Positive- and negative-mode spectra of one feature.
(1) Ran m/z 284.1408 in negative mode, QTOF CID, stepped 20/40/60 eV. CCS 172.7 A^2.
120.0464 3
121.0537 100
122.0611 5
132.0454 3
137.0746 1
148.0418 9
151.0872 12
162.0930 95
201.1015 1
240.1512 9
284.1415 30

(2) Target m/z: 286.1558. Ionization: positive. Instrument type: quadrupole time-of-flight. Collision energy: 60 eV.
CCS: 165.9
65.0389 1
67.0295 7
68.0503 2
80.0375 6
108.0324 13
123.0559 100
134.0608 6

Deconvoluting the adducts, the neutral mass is 285.1481 from 284.1408 as [M-H]-, 285.1485 from 286.1558 as [M+H]+.
Determine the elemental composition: C16H19N3O2
Annotate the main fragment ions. from the [M-H]- precursor, 240.1512 C15H18N3-; 162.0930 C10H12NO-; 148.0418 C8H6NO2-; 122.0611 C7H8NO-; 121.0537 C7H7NO-
Give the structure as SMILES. CCc1cc(C(=O)N2CC(C)Oc3cc(C)ccc32)[nH]n1
